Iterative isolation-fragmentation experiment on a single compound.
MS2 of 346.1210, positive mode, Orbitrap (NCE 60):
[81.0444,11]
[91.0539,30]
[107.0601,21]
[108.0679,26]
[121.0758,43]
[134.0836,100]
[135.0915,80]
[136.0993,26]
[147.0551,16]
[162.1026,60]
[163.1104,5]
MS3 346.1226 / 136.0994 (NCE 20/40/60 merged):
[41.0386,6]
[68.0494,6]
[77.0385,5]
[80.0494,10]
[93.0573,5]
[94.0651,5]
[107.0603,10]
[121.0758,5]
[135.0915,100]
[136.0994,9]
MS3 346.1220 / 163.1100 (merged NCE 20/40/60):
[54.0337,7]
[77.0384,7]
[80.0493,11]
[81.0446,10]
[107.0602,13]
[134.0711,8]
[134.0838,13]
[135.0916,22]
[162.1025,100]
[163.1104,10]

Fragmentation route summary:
C17H20N3O3S+, minus C9H8NO3S gives C8H12N2+
C17H20N3O3S+, minus C8H7O3S gives C9H13N3+
ADDUCT	[M+H]+
FORMULA	C17H19N3O3S
SMILES	CC(=O)c1ccc(S(=O)(=O)N2CCn3nc(C4CC4)cc3C2)cc1
